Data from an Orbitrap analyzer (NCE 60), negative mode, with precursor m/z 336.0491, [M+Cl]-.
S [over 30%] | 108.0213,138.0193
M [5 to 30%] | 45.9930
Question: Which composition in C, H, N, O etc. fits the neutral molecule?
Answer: C12H15NO8
Question: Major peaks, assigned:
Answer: 138.0193 C6H4NO3-, 45.9930 NO2-
Question: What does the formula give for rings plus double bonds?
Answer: 6
Question: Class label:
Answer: Carbohydrates and carbohydrate conjugates
Question: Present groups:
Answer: alcohol, nitro, glycoside, benzene ring
Question: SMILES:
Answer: O=[N+]([O-])c1ccccc1OC1OC(CO)C(O)C(O)C1O
